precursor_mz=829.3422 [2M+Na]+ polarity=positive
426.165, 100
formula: C21H21N7O2
fragments: 426.165 C21H21N7NaO2+
instrument: Bruker timsTOF Pro 2
collision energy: stepped 20/40/60 eV
ccs: 279.8
